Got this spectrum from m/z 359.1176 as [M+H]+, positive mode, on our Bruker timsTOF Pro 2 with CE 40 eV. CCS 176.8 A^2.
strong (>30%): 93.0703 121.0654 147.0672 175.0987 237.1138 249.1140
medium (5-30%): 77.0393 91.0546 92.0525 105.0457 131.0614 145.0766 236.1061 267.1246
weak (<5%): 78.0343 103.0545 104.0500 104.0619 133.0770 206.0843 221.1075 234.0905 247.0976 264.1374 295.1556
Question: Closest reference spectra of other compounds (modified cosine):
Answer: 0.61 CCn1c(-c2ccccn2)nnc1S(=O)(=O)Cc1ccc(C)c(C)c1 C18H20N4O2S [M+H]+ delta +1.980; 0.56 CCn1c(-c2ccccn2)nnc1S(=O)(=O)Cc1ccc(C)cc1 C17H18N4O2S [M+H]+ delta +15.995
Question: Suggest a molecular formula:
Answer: C17H18N4O3S
Question: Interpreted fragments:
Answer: 147.0672 C7H7N4+; 121.0654 C8H9O+; 93.0703 C7H9+
Question: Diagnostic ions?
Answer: 91.0546 = benzyl/tropylium; 77.0393 = phenyl
Question: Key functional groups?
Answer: sulfone; alcohol; benzene ring; pyridine
Question: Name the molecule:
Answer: [4-({[4-ethyl-5-(pyridin-2-yl)-4H-1,2,4-triazol-3-yl]sulfonyl}methyl)phenyl]methanol
Question: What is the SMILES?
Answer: CCn1c(-c2ccccn2)nnc1S(=O)(=O)Cc1ccc(CO)cc1
